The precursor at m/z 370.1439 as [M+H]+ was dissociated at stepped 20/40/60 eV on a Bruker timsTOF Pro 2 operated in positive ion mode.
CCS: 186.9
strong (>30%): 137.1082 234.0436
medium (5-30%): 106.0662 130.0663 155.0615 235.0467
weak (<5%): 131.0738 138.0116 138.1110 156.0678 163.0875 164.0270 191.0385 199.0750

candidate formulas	C19H20ClN5O (+2.7 ppm), C19H19F4NO2 (+3.9 ppm), C16H30Cl2NO2P (-6.8 ppm); 86 CHNOPSFCl formulas within 10 ppm
formula	C19H20ClN5O
smiles	Cc1cn(-c2ccccc2Cl)nc1NC(=O)N(C)C(C)c1ccccn1
